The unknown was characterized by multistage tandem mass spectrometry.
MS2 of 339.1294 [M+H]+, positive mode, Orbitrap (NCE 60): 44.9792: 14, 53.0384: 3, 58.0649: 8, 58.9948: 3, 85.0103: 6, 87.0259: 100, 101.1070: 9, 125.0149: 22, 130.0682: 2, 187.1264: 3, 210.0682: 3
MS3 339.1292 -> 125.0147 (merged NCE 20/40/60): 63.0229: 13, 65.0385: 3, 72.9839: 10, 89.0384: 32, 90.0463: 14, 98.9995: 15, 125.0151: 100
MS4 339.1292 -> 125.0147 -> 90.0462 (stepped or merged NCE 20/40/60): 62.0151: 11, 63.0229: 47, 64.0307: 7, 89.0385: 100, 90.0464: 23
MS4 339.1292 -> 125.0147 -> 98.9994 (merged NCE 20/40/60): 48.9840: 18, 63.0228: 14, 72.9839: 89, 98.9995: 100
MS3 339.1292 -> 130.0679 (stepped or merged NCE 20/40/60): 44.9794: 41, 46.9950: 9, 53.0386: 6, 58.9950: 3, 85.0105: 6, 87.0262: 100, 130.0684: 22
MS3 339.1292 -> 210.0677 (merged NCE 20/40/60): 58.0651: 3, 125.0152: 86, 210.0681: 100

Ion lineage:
C17H24ClN2OS+ -(C10H18N2OS)-> C7H6Cl+ -(Cl)-> C7H6+
C17H24ClN2OS+ -(C10H18N2OS)-> C7H6Cl+ -(C2H2)-> C5H4Cl+
C17H24ClN2OS+ -(C11H12ClNO)-> C6H12NS+
C17H24ClN2OS+ -(C6H11NS)-> C11H13ClNO+
Q: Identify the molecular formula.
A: C17H23ClN2OS
Q: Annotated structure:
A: O=C(Cc1ccccc1Cl)N1CCCN(C2CCSC2)CC1
